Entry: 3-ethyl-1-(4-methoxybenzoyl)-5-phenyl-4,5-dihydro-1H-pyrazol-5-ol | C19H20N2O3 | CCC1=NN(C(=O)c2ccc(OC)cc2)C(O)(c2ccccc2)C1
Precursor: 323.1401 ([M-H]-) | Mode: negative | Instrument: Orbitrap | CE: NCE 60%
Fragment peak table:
(41.003, 107) <C2HO->
(41.998, 999) <CNO->
(118.029, 120) <C7H4NO->
(119.050, 581) <C8H7O->
(150.043, 184)
(150.055, 178) <C8H8NO2->
(165.066, 84)
(189.066, 59) <C10H9N2O2->
